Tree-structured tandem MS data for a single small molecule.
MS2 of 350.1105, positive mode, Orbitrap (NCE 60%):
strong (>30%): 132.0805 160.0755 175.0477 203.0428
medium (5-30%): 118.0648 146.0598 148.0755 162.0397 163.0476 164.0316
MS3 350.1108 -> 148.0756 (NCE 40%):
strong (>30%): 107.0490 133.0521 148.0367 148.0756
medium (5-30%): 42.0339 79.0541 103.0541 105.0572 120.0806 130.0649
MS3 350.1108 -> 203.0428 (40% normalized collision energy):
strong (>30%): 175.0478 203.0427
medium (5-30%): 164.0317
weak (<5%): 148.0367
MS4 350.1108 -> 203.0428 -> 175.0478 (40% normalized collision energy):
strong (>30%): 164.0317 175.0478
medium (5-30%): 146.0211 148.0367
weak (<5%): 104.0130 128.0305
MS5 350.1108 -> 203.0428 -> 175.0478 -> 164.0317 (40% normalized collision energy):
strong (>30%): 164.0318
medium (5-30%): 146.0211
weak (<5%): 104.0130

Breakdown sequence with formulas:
C17H15F3N3O2+ -(C8H5F3N2O)-> C9H10NO+
C17H15F3N3O2+ -(C9H9NO)-> C8H6F3N2O+ -(CO)-> C7H6F3N2+
{"adduct": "[M+H]+", "formula": "C17H14F3N3O2", "name": "EiM08-38356", "smiles": "Cn1ccc2c(OCC(=O)Nc3ccc(C(F)(F)F)cn3)cccc21"}
